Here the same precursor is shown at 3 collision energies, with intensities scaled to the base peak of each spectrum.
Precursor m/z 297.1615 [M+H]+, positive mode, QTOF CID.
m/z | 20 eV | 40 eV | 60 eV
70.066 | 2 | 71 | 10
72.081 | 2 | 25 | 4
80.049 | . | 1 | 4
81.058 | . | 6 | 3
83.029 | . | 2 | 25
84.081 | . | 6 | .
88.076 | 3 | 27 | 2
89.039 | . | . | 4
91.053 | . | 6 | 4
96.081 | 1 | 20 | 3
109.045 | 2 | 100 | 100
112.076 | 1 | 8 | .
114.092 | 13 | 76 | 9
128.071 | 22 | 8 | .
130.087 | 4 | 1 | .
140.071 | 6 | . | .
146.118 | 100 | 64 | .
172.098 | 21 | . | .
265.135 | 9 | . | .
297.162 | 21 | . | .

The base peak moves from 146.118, C7H16NO2+, at the lowest energy to 109.045, C7H6F+, at the highest.
fragments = 172.098 C8H14NO3+, 146.118 C7H16NO2+, 128.071 C6H10NO2+, 114.092 C6H12NO+, 109.045 C7H6F+, 96.081 C6H10N+, 88.076 C4H10NO+, 72.081 C4H10N+
formula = C15H21FN2O3
smiles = COCC1CN(C(=O)NCc2cccc(F)c2)CC(C)O1
